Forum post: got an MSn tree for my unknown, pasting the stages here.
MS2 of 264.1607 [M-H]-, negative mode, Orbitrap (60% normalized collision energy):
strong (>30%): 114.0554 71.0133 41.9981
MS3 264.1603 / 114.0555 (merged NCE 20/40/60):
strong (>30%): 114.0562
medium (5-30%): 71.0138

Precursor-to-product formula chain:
C15H22NO3-, minus C10H14O gives C5H8NO2-
Which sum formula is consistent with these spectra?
C15H23NO3
Enter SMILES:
CC(C)=CC1C(C(=O)NC2CC(C(=O)O)C2)C1(C)C
What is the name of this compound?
(1s,3s)-3-[2,2-dimethyl-3-(2-methylprop-1-en-1-yl)cyclopropaneamido]cyclobutane-1-carboxylic acid
